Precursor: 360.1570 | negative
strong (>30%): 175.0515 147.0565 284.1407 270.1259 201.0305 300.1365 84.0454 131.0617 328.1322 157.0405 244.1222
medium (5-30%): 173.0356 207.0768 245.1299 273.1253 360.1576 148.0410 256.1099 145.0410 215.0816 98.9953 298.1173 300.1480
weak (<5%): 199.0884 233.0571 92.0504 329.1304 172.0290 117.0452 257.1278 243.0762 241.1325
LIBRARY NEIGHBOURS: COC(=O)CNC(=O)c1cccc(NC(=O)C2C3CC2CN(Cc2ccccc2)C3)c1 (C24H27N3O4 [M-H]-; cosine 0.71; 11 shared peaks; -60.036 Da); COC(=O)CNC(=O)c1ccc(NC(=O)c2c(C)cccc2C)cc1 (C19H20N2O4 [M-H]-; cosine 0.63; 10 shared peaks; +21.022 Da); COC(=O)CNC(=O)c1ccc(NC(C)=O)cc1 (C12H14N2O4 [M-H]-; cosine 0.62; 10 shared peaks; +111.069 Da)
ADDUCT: [M-H]-
CANDIDATE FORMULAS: C18H23N3O5 (+1.4 ppm), C10H28ClN7O3S (-5.6 ppm), C11H28FN5O3S2 (+7.0 ppm); 65 CHNOPSFCl formulas within 10 ppm
FORMULA: C18H23N3O5
FRAGMENTS: 284.1407 C16H18N3O2-, 270.1259 C15H16N3O2-, 201.0305 C10H5N2O3-, 175.0515 C9H7N2O2-, 147.0565 C8H7N2O-
GROUPS: ester; amide; lactam; methoxy; benzene ring
SMILES: CCC(C(=O)Nc1cccc(C(=O)NCC(=O)OC)c1)N1CCCC1=O
INSTRUMENT: Bruker timsTOF Pro 2
COLLISION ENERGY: 40 eV
CCS: 194.2
